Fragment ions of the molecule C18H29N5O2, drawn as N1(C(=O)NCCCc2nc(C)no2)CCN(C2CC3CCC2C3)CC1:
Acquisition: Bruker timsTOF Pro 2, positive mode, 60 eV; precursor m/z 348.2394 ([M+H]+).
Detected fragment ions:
• 95.086 — 100 (C7H11+)
• 87.092 — 29 (C4H11N2+)
• 181.171 — 19 (C11H21N2+)
• 93.070 — 11 (C7H9+)
• 179.155 — 8 (C11H19N2+)
• 207.150 — 7 (C12H19N2O+)
• 98.060 — 6 (C5H8NO+)
• 136.113 — 6 (C9H14N+)
